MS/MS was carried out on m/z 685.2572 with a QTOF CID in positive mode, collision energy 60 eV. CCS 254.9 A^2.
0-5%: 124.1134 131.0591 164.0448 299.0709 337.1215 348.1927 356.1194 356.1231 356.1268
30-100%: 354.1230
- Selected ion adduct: [2M+Na]+
- Predicted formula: C17H18FN3O3
- Any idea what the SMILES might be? CC1(C)CC1(C(=O)Nc1ccn(CC(=O)O)n1)c1ccc(F)cc1
